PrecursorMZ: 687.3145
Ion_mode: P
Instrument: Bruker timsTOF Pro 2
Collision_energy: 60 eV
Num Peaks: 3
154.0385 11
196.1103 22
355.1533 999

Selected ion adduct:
[2M+Na]+
Determine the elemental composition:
C20H20N4O
Propose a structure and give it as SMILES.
Cc1cccc(C2CCCN2C(=O)c2nnc3ccccc3n2)c1C
